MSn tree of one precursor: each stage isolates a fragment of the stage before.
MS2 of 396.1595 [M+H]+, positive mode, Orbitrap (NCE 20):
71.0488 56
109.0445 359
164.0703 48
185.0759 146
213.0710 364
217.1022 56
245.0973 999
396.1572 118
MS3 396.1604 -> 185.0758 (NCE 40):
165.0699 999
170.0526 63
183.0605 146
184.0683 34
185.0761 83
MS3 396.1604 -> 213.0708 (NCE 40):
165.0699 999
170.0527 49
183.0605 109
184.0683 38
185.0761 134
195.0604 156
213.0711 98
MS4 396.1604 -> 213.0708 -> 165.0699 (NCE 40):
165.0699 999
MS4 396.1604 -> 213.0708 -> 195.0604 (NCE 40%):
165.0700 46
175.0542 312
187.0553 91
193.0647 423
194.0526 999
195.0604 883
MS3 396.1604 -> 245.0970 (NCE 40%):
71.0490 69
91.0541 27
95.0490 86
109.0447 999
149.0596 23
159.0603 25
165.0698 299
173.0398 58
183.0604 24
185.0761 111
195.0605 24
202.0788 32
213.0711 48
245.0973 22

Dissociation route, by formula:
C23H23FNO4+ -(C10H13NO4)-> C13H10F+
C23H23FNO4+ -(C9H13NO3)-> C14H10FO+ -(CHFO)-> C13H9+
C23H23FNO4+ -(C9H13NO3)-> C14H10FO+ -(H2O)-> C14H8F+
C23H23FNO4+ -(C8H9NO2)-> C15H14FO2+
{"formula": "C23H22FNO4", "smiles": "c1ccc(F)c(COc2c(CNCc3ccc(C(=O)O)cc3)cccc2OC)c1"}
